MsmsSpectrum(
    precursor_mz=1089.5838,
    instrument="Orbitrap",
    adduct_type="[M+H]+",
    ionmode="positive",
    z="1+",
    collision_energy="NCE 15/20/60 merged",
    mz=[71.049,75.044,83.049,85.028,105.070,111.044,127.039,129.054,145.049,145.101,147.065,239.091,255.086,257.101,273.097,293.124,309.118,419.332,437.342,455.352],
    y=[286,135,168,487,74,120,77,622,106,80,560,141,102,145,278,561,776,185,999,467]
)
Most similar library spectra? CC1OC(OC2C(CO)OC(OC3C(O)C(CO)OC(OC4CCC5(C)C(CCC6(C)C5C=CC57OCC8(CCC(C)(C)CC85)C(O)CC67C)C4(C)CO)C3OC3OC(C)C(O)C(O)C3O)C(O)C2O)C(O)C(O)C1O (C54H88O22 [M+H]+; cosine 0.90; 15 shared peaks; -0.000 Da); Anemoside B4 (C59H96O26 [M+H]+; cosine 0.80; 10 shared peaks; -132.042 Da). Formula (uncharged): C54H88O22. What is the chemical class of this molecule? Terpene glycosides. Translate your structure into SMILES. CC1OC(OC2C(OC3CCC4(C)C(CCC5(C)C4C=CC46OCC7(CCC(C)(C)CC74)C(OC4OC(C)C(O)C(O)C4O)CC56C)C3(C)CO)OC(CO)C(O)C2OC2OC(CO)C(O)C(O)C2O)C(O)C(O)C1O.
